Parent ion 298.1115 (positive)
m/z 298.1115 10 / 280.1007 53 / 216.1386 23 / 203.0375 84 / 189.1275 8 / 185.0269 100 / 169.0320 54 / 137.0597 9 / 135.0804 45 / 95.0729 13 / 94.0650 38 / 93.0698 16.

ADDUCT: [M+H]+
FORMULA: C14H19NO4S
SMILES: COc1ccc(C)cc1S(=O)(=O)N1CC(O)(C2CC2)C1
INSTRUMENT: Orbitrap ID-X
COLLISION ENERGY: NCE 15%
